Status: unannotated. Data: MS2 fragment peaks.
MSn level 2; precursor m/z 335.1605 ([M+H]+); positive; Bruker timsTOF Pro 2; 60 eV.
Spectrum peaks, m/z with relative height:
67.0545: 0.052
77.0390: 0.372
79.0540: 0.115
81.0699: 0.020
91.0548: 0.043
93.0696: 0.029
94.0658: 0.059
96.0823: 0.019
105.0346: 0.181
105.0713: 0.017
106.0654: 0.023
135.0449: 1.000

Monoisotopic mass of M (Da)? 334.1529. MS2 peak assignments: 135.0449 C8H7O2+, 105.0346 C7H5O+, 94.0658 C6H8N+, 91.0548 C7H7+, 79.0540 C6H7+, 77.0390 C6H5+, 67.0545 C5H7+. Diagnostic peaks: 135.0449 = methylenedioxybenzyl or methoxybenzoyl, 91.0548 = benzyl/tropylium, 77.0390 = phenyl. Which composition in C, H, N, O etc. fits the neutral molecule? C17H22N2O5. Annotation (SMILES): C1CC(NC(=O)NCc2ccc3c(c2)OCO3)CC2(CCOC2)O1.
